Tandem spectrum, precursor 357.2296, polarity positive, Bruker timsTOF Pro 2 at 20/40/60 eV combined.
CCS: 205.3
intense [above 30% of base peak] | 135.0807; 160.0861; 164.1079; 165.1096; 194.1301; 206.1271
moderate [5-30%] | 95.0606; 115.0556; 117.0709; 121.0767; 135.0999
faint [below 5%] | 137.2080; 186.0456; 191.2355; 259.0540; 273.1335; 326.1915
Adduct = [M+H]+
Neutral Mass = 356.2212
Formula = C20H28N4O2
Rdbe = 9
Smiles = CC(NCC1CCC(=O)N(C)C1c1cnn(C)c1)c1cccc(CO)c1
